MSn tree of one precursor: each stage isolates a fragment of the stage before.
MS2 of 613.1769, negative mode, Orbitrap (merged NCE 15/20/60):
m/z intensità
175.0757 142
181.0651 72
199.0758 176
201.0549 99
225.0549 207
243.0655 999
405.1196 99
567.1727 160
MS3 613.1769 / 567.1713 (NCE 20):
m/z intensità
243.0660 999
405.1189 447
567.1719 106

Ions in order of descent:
C27H33O16-, minus CH2O2 gives C26H31O14-
How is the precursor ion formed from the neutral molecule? [M+HCOO]-
Which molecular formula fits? C26H32O14
Structure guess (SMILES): OCC1OC(Oc2cc(O)cc(C=Cc3ccc(OC4OC(CO)C(O)C(O)C4O)cc3O)c2)C(O)C(O)C1O
Library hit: Mulberroside A
What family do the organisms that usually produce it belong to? Moraceae
